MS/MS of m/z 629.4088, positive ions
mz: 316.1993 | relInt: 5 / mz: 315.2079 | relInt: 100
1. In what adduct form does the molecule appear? [2M+H]+
2. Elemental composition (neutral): C19H26N2O2
3. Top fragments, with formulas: 315.2079 C19H27N2O2+
4. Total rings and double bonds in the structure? 8
5. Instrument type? Bruker timsTOF Pro 2
6. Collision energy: 20 eV
7. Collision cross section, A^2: 255.3
